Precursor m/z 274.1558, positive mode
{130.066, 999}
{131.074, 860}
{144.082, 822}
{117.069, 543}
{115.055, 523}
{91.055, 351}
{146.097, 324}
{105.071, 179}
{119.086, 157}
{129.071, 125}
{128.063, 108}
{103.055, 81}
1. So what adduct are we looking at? [M+H]+
2. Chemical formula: C15H19N3O2
3. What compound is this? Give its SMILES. Cc1ccccc1C1CN(Cc2nonc2C)CCO1
4. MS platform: Bruker timsTOF Pro 2
5. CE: 60 eV
